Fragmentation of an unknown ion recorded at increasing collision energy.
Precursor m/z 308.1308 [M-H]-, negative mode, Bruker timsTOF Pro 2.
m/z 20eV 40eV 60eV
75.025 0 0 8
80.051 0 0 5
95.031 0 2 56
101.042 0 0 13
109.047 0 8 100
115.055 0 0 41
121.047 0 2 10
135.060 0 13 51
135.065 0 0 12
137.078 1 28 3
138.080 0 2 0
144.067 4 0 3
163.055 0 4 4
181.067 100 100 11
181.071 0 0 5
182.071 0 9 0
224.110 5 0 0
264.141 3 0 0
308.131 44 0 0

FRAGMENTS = 137.078 C9H10F-, 135.060 C9H8F-, 121.047 C8H6F-, 115.055 C9H7-, 109.047 C7H6F-, 95.031 C6H4F-
FORMULA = C16H20FNO4
SMILES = CC(Cc1cccc(F)c1)C(=O)N1CCOC(CC(=O)O)C1
